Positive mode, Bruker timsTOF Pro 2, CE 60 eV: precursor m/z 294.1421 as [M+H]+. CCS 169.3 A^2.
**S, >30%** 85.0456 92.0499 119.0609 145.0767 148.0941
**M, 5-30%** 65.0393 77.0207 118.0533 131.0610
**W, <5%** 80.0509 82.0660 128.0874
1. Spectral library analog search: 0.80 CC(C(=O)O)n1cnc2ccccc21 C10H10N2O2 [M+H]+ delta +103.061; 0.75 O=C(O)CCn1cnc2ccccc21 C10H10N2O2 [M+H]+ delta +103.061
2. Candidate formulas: C13H22F2NO2P (-2.7 ppm), C15H17F2N3O (+2.9 ppm), C9H19N5O6 (+4.4 ppm), C9H19F4N3O3 (-4.9 ppm); 21 CHNOPSFCl formulas within 10 ppm
3. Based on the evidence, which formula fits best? C15H17F2N3O
4. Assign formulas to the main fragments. 148.0941 C7H12F2N+; 128.0874 C7H11FN+; 119.0609 C7H7N2+; 92.0499 C6H6N+; 85.0456 C5H6F+; 82.0660 C5H8N+; 77.0207 C3H3F2+
5. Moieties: amide; benzene ring; imidazole
6. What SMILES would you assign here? CC(C(=O)N1CC(CC(F)F)C1)n1cnc2ccccc21
